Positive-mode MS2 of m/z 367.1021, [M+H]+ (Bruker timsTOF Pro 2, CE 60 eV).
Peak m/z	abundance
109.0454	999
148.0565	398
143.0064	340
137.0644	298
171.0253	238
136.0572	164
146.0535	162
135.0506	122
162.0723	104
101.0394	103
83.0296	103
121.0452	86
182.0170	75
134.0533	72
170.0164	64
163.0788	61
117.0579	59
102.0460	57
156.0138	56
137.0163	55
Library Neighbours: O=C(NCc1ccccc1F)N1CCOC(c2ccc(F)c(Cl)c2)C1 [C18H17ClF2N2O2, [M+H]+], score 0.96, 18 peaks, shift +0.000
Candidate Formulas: C15H20F2O6S (-0.1 ppm), C18H17ClF2N2O2 (+0.4 ppm), C8H18ClF3N8OS (-4.6 ppm); 139 CHNOPSFCl formulas within 10 ppm
Formula: C18H17ClF2N2O2
Fragments: 182.0170 C9H6ClFN+, 170.0164 C8H6ClFN+, 121.0452 C8H6F+
Smiles: O=C(NCc1ccc(F)cc1)N1CCOC(c2ccc(F)c(Cl)c2)C1
